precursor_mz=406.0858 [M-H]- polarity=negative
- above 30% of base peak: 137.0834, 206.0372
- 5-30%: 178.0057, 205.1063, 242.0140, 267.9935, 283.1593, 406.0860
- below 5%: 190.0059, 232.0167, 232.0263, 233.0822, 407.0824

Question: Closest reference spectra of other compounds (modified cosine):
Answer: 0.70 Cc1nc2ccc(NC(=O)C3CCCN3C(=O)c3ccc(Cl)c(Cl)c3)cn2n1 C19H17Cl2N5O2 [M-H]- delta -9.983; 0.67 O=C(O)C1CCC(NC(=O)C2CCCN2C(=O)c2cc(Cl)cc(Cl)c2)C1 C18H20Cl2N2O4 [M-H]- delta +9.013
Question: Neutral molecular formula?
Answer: C18H19Cl2N5O2
Question: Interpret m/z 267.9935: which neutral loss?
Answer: C6H10N4
Question: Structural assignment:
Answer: O=C(Nc1nnc2n1CCCC2)C1CCCN1C(=O)c1cc(Cl)cc(Cl)c1
Question: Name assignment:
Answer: 1-(3,5-dichlorobenzoyl)-N-{5H,6H,7H,8H-[1,2,4]triazolo[4,3-a]pyridin-3-yl}pyrrolidine-2-carboxamide
Question: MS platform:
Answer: Bruker timsTOF Pro 2
Question: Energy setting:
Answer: 40 eV
Question: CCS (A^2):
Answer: 195.4
